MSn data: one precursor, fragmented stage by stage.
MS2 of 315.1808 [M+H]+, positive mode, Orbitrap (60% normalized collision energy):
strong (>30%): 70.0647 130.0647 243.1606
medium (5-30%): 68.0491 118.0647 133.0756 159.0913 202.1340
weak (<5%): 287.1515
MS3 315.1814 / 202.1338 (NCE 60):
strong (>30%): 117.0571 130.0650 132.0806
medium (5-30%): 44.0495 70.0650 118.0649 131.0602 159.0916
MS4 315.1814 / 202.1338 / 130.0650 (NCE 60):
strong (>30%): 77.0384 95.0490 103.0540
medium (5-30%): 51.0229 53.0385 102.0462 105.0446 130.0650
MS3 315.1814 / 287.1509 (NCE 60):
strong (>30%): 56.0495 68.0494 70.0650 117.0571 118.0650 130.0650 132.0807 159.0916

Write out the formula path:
C17H23N4O2+, minus C5H7NO2 gives C12H16N3+
C17H23N4O2+, minus C2H4 gives C15H19N4O2+
Q: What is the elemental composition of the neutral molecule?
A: C17H22N4O2
Q: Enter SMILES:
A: CCOC(=O)N1CCN(c2cc(C)nn2-c2ccccc2)CC1
